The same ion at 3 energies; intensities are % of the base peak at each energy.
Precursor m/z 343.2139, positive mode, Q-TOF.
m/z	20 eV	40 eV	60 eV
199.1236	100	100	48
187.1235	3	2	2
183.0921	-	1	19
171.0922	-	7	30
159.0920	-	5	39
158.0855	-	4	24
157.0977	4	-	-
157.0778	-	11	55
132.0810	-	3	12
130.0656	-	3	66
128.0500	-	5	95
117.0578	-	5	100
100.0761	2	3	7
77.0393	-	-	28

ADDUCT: [M+H]+
FRAGMENTS: 199.1236 C13H15N2+; 183.0921 C12H11N2+; 171.0922 C11H11N2+; 159.0920 C10H11N2+; 158.0855 C10H10N2+; 157.0778 C10H9N2+; 128.0500 C9H6N+; 77.0393 C6H5+
FORMULA: C19H26N4O2
SMILES: C(NC(=O)C1CC(OC)CN1)c1cn(-c2ccccc2)nc1C(C)C
